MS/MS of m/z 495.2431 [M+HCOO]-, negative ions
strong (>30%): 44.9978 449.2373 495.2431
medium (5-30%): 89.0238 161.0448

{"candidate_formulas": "C21H38O10 (-3.6 ppm), C20H38F4O4S (+4.9 ppm), C31H31FN2 (-5.0 ppm); 61 CHNOPSFCl formulas within 5 ppm", "formula": "C21H38O10", "precursor_ion": "C22H39O12-", "fragments": "449.2373 C21H37O10-; 161.0448 C6H9O5-; 89.0238 C3H5O3-; 44.9978 CHO2-", "neutral_losses": "CH2O2 (formic acid from the adduct) to 449.2373", "class": "Terpene glycosides", "np_class": "Terpenoids > Sesquiterpenoids > Guaiane sesquiterpenoids", "name": "Atractyloside B", "smiles": "OC1C(CO)OC(OC(C)(C)C2CCC(O)(CO)C3CC(O)C(C)(O)C3C2)C(O)C1O", "reported_from": "Atractylodes lancea, Atractylodes japonica, Atractylodes macrocephala", "instrument": "Orbitrap ID-X", "collision_energy": "20% (normalized)"}
